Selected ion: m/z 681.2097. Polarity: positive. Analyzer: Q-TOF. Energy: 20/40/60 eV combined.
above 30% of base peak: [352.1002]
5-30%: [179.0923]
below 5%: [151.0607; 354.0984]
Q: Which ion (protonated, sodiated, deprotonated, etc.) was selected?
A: [2M+Na]+
Q: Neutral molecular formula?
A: C15H20FNO4S
Q: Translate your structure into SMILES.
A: CC(C(=O)NCC1CCCO1)S(=O)(=O)Cc1ccccc1F
